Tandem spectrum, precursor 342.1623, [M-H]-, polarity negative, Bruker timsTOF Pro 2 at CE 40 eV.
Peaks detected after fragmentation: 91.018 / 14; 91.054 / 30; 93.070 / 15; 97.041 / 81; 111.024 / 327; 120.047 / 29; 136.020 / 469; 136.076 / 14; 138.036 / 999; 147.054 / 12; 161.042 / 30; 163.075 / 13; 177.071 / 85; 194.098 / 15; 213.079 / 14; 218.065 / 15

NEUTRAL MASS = 343.1696
FORMULA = C19H22FN3O2
RDBE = 10
SMILES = C#CCCC1(CCC(=O)NC2CC(C)(C)Oc3cc(F)ccc32)N=N1
